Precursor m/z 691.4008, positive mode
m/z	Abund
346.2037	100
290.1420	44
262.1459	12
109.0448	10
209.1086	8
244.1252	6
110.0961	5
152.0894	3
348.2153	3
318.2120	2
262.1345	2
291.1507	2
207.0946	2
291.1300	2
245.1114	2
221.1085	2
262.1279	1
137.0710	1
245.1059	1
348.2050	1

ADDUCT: [2M+H]+
FORMULA: C18H24FN5O
SMILES: CC(C)(C)n1cc(CN2CCN(Cc3cccc(F)c3)C(=O)C2)nn1
INSTRUMENT: Bruker timsTOF Pro 2
COLLISION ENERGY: 20/40/60 eV combined
CCS: 249.3
